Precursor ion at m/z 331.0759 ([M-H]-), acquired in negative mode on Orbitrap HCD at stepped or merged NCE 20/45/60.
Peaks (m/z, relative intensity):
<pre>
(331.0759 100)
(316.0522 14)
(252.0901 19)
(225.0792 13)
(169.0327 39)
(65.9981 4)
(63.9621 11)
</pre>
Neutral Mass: 332.0831
Fragments: 316.0522 C15H12N2O4S-, 169.0327 C8H9O2S-, 63.9621 O2S-
Neutral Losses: CH3 (a methyl radical) to 316.0522
Formula: C16H16N2O4S
Smiles: c1(CC)ccc(S(=O)(=O)Nc2ccc3c(c2)oc(=O)n3C)cc1
Name: 4-ETHYL-N-(3-METHYL-2-OXO-2,3-DIHYDRO-1,3-BENZOXAZOL-6-YL)BENZENE-1-SULFONAMIDE
